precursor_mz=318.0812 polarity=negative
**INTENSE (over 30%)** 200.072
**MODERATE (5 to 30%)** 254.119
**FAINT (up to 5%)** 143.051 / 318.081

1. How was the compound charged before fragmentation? [M-H]-
2. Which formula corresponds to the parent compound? C16H17NO4S
3. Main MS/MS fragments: 254.119 C16H16NO2-, 200.072 C12H10NO2-
4. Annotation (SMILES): CN(C(=O)c1cc2ccccc2cc1O)C1CCS(=O)(=O)C1
5. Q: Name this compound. N-(1,1-dioxo-1lambda6-thiolan-3-yl)-3-hydroxy-N-methylnaphthalene-2-carboxamide
6. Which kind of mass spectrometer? Bruker timsTOF Pro 2
7. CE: 20 eV
8. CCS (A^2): 173.7
